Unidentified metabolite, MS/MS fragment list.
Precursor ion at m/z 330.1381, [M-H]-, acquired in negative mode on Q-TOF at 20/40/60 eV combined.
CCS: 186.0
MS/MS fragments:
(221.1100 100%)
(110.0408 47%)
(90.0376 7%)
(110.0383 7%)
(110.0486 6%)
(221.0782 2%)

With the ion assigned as [M-H]-, the free molecule has mass 330.1381 + 1.0073 = 331.1454.
formula_candidates=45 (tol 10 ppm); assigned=C16H18FN5O2; error=+2.8 ppm; rdbe=10
Peak-by-peak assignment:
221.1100 C12H14FN2O-, loss of C4H3N3O
110.0408 C6H5FN-, loss of C10H12N4O2
Possible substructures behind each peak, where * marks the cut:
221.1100 *N1CCC(C(=O)Nc2cccc(F)c2)CC1
110.0408 *Nc1cccc(F)c1
What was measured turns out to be O=C(Nc1cccc(F)c1)C1CCN(C(=O)Nc2cn[nH]c2)CC1, i.e. C16H18FN5O2.
